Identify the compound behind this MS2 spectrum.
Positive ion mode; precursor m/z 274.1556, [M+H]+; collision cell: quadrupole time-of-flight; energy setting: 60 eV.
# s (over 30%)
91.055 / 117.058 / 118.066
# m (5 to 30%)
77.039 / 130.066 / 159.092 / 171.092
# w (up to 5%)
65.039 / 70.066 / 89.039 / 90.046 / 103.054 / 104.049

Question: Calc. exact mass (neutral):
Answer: 273.1477
Question: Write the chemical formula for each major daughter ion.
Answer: 171.092 C11H11N2+; 159.092 C10H11N2+; 77.039 C6H5+
Question: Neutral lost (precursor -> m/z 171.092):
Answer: C4H9NO2
Question: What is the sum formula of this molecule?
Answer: C15H19N3O2
Question: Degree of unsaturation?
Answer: 8
Question: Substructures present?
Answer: secondary amine, benzene ring, imidazole
Question: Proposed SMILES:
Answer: Cc1ncc(CNCC2COCO2)n1-c1ccccc1
